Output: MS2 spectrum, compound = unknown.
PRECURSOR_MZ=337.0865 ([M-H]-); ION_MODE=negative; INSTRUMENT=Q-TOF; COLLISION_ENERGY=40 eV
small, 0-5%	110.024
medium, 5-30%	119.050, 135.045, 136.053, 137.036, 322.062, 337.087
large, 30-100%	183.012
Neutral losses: CH3 (a methyl radical) to 322.062
What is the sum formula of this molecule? C15H18N2O5S
Best-matching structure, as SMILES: COc1c(C)cc(S(=O)(=O)N2CC3C(=O)NC(=O)C3C2)cc1C
